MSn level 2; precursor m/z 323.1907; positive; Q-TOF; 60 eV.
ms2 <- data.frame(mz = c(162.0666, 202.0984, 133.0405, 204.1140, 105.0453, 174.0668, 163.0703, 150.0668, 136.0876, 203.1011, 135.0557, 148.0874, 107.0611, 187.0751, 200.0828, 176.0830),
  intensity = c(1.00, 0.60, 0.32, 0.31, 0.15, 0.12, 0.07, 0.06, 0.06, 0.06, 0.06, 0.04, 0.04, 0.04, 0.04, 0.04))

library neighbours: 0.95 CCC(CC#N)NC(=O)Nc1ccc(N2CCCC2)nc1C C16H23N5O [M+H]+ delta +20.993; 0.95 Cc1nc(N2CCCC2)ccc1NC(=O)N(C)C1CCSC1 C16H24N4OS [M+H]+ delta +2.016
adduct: [M+H]+
neutral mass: 322.1827
formula: C16H26N4OS
smiles: CCC(CSC)NC(=O)Nc1ccc(N2CCCC2)nc1C
name: 1-[2-methyl-6-(pyrrolidin-1-yl)pyridin-3-yl]-3-[1-(methylsulfanyl)butan-2-yl]urea
